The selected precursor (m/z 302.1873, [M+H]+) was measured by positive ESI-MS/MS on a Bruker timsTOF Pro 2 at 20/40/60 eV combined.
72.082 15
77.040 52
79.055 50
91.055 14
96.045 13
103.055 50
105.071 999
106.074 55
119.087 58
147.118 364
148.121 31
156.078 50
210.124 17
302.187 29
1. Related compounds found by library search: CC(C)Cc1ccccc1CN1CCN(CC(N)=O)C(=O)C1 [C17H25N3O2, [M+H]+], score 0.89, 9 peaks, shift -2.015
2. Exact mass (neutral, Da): 301.1790
3. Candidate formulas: C12H26F3N3S (+0.2 ppm), C17H23N3O2 (+3.3 ppm), C14H24F5N (-9.5 ppm); 16 CHNOPSFCl formulas within 10 ppm
4. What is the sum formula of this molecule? C17H23N3O2
5. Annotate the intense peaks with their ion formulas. 156.078 C6H10N3O2+, 147.118 C11H15+, 105.071 C8H9+, 103.055 C8H7+, 79.055 C6H7+, 77.040 C6H5+
6. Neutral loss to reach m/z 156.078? C11H14
7. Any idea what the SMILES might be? Cc1cc(CNC(=O)NC(c2ccccc2C)C(C)C)on1
